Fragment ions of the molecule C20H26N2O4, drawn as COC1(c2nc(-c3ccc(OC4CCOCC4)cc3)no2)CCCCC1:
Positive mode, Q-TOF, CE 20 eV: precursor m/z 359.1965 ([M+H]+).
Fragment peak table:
79.055 2 C6H7+
81.071 24 C6H9+
109.065 22
113.097 100 C7H13O+
219.114 17 C12H15N2O2+
243.114 16 C14H15N2O2+
245.093 11 C13H13N2O3+
255.114 13 C15H15N2O2+
299.176 3 C18H23N2O2+
327.171 59 C19H23N2O3+
Collision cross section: 197.7
